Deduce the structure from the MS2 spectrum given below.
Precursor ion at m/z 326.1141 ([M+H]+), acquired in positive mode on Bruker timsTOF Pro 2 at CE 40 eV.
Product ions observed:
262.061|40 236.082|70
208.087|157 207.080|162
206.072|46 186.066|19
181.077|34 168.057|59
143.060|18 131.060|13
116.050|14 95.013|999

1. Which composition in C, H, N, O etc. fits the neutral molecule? C17H15N3O4
2. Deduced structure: CCOC(=O)c1ccn(-c2ccccc2NC(=O)c2ccoc2)n1
